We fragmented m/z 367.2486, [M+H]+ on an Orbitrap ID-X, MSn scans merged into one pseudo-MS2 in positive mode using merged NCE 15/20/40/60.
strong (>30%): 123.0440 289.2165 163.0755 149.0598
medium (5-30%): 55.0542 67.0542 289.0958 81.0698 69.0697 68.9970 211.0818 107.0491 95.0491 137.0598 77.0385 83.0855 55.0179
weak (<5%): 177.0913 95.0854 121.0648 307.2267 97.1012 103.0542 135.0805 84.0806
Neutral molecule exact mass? 366.2406
Which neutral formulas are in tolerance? C18H35FO6 (-1.2 ppm), C21H34O5 (+1.9 ppm), C19H39FOS2 (-3.6 ppm); 14 CHNOPSFCl formulas within 5 ppm
Formula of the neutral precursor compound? C21H34O5
What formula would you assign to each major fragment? 289.2165 C19H29O2+; 163.0755 C10H11O2+; 149.0598 C9H9O2+; 123.0440 C7H7O2+; 81.0698 C6H9+; 69.0697 C5H9+; 67.0542 C5H7+; 55.0542 C4H7+
Which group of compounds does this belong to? Fatty alcohols
SMILES: C(CCCCCCCCCC(C)O)(Cc1cc(O)cc(O)c1)OC(C)=O
